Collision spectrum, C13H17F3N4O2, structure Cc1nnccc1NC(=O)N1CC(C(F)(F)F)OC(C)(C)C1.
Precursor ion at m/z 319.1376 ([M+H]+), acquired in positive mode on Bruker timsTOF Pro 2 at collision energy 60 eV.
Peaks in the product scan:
74.004:176 | 81.045:94 | 88.020:76 | 91.995:21 | 108.056:102 | 111.056:94 | 136.051:999 | 154.048:22 | 156.027:128
